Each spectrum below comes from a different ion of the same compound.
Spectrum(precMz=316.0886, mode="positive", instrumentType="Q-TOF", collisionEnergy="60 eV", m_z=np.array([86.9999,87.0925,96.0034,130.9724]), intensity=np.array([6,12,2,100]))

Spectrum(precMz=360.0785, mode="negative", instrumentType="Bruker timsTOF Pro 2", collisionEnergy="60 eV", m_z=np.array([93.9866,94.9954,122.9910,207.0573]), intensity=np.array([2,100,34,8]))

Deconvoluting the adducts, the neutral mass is 315.0813 from 316.0886 as [M+H]+, 315.0803 from 360.0785 as [M+HCOO]-.
{"formula": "C13H18ClN3O2S", "fragments": "from the [M+H]+ precursor, 130.9724 C5H4ClS+; 87.0925 C4H11N2+", "smiles": "CCNC(=O)N1CCN(C(=O)Cc2ccc(Cl)s2)CC1"}
